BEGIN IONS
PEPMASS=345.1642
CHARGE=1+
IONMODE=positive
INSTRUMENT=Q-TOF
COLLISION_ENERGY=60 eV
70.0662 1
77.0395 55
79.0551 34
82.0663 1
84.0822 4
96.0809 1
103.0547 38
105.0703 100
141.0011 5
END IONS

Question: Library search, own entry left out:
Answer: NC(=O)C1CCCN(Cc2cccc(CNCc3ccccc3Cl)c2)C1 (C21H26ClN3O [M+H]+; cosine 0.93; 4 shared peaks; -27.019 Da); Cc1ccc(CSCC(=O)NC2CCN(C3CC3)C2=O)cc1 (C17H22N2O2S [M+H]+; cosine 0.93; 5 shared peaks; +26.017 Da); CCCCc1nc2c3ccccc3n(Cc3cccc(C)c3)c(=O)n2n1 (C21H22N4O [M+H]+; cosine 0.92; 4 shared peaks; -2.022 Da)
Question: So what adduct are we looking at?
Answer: [M+H]+
Question: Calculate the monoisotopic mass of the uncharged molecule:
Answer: 344.1558
Question: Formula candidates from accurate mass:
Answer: C14H27F3N2S2 (+0.4 ppm), C19H24N2O2S (+3.1 ppm), C15H30ClFO3S (-5.5 ppm); 62 CHNOPSFCl formulas within 10 ppm
Question: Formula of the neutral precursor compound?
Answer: C19H24N2O2S
Question: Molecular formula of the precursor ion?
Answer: C19H25N2O2S+
Question: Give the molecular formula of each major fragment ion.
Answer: 141.0011 C6H5O2S+, 105.0703 C8H9+, 103.0547 C8H7+, 84.0822 C5H10N+, 79.0551 C6H7+, 77.0395 C6H5+
Question: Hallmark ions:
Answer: 77.0395 = phenyl
Question: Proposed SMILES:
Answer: c1ccccc1CCN1CCC(CNS(=O)(=O)c2ccccc2)C1
